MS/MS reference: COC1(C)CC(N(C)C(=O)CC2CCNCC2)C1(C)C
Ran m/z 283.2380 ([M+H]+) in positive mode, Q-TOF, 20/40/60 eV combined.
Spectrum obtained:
#m/z	相対強度
283.238	89
251.212	17
158.155	51
127.102	9
126.129	18
126.092	100
98.097	2
96.081	2
95.086	22
93.071	3
83.050	7
82.066	58
80.050	4
Collision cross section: 173.2
